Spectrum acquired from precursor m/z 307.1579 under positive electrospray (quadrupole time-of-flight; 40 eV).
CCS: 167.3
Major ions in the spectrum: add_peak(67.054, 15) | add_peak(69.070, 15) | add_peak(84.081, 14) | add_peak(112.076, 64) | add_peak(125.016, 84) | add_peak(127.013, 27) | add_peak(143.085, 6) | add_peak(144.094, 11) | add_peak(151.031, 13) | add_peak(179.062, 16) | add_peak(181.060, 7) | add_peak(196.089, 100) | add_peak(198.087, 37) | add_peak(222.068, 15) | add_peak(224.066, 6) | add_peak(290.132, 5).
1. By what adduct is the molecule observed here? [M+H]+
2. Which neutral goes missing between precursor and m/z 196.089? C6H9NO
3. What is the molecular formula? C17H23ClN2O
4. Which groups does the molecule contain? amide, primary amine, benzene ring, pyrrolidine, aryl chloride
5. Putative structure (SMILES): NC1CCC(C(=O)N2CCCC2Cc2ccccc2Cl)C1
